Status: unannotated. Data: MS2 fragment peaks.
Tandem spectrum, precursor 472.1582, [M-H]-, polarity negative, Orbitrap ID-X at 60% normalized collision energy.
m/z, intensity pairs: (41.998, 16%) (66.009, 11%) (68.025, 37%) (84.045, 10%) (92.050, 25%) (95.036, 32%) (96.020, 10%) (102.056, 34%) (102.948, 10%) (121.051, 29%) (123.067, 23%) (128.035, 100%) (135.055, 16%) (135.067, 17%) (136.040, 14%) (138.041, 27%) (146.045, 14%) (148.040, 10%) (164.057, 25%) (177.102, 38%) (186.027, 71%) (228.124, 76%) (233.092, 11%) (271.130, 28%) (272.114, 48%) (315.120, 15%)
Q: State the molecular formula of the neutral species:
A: C20H23N7O7
Q: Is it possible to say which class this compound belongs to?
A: Pterins and derivatives
Q: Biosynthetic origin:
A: Alkaloids; Pseudoalkaloids
Q: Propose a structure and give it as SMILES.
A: Nc1nc(=O)c2c([nH]1)NCC(CNc1ccc(C(=O)NC(CCC(=O)O)C(=O)O)cc1)N2C=O
Q: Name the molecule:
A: Calcium levofolinate
